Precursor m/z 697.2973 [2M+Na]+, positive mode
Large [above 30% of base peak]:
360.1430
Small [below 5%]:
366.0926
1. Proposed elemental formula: C18H19N5O2
2. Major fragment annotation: 360.1430 C18H19N5NaO2+
3. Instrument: Bruker timsTOF Pro 2
4. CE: 20/40/60 eV combined
5. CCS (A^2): 250.3
